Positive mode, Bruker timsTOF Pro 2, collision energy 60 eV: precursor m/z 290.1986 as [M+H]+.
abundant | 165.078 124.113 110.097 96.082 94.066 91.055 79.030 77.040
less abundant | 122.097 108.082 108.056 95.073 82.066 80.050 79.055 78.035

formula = C15H23N5O
smiles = CNC(=O)c1ccc(N2CCC3(CCCN(C)C3)C2)nn1
